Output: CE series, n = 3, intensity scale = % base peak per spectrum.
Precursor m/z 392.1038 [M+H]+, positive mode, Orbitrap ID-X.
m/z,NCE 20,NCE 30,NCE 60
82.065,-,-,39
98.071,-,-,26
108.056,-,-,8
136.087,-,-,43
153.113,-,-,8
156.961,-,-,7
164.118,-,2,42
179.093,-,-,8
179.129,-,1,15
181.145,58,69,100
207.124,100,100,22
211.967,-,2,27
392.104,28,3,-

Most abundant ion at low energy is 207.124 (C10H15N4O+); at high energy it is 181.145 (C9H17N4+).
1. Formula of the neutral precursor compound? C18H19Cl2N5O
2. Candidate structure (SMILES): c12ccc(Cl)c(Cl)c1cc(C(=O)N1CCC(c3nncn3CC)CC1)[nH]2
